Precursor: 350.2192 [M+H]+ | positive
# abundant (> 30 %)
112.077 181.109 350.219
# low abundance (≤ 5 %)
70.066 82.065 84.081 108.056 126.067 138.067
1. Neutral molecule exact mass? 349.2114
2. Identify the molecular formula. C17H27N5O3
3. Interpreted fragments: 181.109 C8H13N4O+; 138.067 C6H8N3O+; 112.077 C6H10NO+
4. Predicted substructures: amide, tertiary amine, morpholine
5. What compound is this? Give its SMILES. O=C(CN1CCOC(Cn2cncn2)C1)N1CCOC2CCCCC21
6. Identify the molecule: 1-(octahydro-2H-1,4-benzoxazin-4-yl)-2-{2-[(1H-1,2,4-triazol-1-yl)methyl]morpholin-4-yl}ethan-1-one
7. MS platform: Bruker timsTOF Pro 2
8. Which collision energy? stepped 20/40/60 eV
9. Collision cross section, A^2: 184.9
